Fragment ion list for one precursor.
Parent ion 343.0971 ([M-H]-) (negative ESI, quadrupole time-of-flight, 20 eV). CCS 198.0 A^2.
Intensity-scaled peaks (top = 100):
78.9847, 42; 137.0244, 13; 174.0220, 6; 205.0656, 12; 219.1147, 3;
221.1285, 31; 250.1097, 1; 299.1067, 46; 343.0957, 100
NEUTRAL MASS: 344.1042
FORMULA: C14H20N2O6S
RDBE: 6
GROUPS: carboxylic acid, amide, sulfonamide, pyrrolidine, furan
SMILES: C1CCN(S(C)(=O)=O)C1C(=O)N(C)Cc1cc(C(=O)O)c(C)o1
NAME: 5-{[1-(1-methanesulfonylpyrrolidin-2-yl)-N-methylformamido]methyl}-2-methylfuran-3-carboxylic acid
